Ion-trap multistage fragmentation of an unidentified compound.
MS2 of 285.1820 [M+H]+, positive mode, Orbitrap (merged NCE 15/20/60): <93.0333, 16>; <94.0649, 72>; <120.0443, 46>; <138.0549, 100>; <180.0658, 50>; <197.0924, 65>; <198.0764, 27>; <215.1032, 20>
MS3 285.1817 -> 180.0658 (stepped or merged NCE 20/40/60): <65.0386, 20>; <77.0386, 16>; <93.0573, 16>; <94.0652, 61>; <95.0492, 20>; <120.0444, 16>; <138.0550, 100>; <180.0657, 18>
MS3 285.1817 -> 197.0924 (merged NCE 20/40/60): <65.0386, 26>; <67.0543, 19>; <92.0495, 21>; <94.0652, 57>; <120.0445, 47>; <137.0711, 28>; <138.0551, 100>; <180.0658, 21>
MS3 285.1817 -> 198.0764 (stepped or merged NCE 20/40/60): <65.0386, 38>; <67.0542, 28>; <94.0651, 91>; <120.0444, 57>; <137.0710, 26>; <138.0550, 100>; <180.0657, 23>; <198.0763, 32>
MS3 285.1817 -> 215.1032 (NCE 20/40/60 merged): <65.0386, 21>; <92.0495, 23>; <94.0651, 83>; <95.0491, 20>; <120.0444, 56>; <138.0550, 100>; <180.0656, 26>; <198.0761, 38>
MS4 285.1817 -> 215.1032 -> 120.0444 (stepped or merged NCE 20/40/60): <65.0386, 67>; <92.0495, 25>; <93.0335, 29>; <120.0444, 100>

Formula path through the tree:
C14H25N2O4+ -(C5H15NO)-> C9H10NO3+
C14H25N2O4+ -(C5H12O)-> C9H13N2O3+
C14H25N2O4+ -(C5H13N)-> C9H12NO4+
C14H25N2O4+ -(C5H10)-> C9H15N2O4+ -(C2H9NO3)-> C7H6NO+
Based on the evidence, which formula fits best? C14H24N2O4
SMILES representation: CCC(CC)OC1C=C(C(=O)O)CC(N)C1NC(C)=O
State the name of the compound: Oseltamivir acid
